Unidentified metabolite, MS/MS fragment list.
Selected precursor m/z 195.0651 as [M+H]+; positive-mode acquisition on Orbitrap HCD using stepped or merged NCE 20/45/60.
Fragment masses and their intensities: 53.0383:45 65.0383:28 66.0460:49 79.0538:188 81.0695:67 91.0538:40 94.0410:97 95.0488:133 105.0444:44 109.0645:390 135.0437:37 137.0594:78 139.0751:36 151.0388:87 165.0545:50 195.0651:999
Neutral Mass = 194.0579
Precursor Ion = C10H11O4+
Formula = C10H10O4
Rdbe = 6
Class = Organoheterocyclic compounds / Isocoumarans
Np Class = Polyketides / Cyclic polyketides
Name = 5,7-Dimethoxyphthalide
Smiles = COc1cc2c(c(OC)c1)C(=O)OC2
